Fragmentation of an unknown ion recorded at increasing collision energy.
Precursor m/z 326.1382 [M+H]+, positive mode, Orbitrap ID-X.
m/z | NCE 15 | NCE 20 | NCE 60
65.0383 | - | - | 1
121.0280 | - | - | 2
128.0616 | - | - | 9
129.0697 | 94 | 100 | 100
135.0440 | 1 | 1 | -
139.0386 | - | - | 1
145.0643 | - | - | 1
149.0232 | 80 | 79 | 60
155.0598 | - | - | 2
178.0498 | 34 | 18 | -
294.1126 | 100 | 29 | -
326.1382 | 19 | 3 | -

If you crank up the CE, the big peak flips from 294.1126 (C18H16NO3+) to 129.0697 (C10H9+).
fragments	294.1126 C18H16NO3+; 178.0498 C9H8NO3+; 149.0232 C8H5O3+; 129.0697 C10H9+
formula	C19H19NO4
smiles	COC1(CNC(=O)c2ccc3c(c2)OCO3)Cc2ccccc2C1
